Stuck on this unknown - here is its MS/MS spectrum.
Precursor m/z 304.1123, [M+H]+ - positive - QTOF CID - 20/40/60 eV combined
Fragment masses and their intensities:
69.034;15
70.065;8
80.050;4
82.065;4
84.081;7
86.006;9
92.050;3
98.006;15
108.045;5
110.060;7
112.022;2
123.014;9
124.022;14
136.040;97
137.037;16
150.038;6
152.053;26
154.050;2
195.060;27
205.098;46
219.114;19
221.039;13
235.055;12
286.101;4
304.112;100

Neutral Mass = 303.1041
Formula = C15H17N3O2S
Groups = amide; piperidine; thiazole
Name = 1-(5-cyclopropyl-1,2-oxazole-3-carbonyl)-2-(1,3-thiazol-2-yl)piperidine
Smiles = O=C(c1cc(C2CC2)on1)N1CCCCC1c1nccs1
